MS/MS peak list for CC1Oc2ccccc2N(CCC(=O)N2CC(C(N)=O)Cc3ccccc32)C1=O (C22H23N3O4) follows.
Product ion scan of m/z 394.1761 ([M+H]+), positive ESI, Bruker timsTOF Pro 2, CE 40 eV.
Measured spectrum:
(120.045, 8) (C7H6NO+),
(148.076, 100) (C9H10NO+),
(160.076, 2) (C10H10NO+),
(164.071, 6) (C9H10NO2+),
(176.072, 52) (C10H10NO2+),
(218.082, 11) (C12H12NO3+)
